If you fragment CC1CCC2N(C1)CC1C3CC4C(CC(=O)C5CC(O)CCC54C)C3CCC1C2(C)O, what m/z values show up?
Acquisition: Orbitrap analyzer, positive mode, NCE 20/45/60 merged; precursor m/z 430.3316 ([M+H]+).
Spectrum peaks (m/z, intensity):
138.127 24 C9H16N+
412.322 98 C27H42NO2+
430.332 100 C27H44NO3+
